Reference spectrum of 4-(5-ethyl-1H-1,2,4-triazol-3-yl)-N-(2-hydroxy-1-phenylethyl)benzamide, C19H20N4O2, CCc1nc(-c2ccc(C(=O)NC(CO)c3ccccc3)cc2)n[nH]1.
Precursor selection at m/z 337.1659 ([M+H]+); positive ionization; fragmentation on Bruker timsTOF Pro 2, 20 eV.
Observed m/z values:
* mz 121.0654 intens 5 (C8H9O+)
* mz 174.1035 intens 4 (C10H12N3+)
* mz 200.0827 intens 100 (C11H10N3O+)
* mz 217.1092 intens 61 (C11H13N4O+)
* mz 319.1553 intens 2 (C19H19N4O+)
* mz 320.1392 intens 6 (C19H18N3O2+)
* mz 337.1656 intens 34 (C19H21N4O2+)
CCS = 190.2
